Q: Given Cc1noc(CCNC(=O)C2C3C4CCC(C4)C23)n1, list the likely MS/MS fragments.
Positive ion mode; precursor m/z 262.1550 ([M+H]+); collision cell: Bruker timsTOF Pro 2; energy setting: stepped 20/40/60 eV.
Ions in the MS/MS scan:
- Intense (above 30% of base peak): 79.055 [C6H7+] 135.081 [C9H11O+]
- Moderate (5-30%): 77.039 [C6H5+] 91.055 [C7H7+] 107.086 [C8H11+] 117.070 [C9H9+] 152.107 [C9H14NO+] 262.155 [C14H20N3O2+]
- Faint (below 5%): 111.056 [C5H7N2O+] 115.055 [C9H7+] 128.082 [C5H10N3O+]
